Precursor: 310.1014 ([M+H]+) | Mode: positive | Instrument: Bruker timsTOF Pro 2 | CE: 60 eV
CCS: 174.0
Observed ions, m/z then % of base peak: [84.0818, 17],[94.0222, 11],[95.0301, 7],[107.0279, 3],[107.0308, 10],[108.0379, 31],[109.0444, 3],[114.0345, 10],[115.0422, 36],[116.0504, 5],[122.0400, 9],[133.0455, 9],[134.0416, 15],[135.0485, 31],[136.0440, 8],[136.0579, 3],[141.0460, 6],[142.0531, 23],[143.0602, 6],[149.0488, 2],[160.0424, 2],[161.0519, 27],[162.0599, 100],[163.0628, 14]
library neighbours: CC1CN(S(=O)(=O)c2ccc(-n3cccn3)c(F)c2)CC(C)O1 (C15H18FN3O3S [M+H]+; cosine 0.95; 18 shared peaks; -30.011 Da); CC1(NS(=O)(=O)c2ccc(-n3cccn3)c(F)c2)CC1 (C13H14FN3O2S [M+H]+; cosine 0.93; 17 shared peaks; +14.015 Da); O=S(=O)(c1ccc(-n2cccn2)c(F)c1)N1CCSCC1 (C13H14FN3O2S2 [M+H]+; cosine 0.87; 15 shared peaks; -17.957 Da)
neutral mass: 309.0947
candidate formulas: C14H16FN3O2S (-1.9 ppm), C6H18ClF2N7OS (-2.9 ppm), C13H15N3O6 (-6.3 ppm); 48 CHNOPSFCl formulas within 10 ppm
formula: C14H16FN3O2S
smiles: O=S(=O)(c1ccc(-n2cccn2)c(F)c1)N1CCCCC1
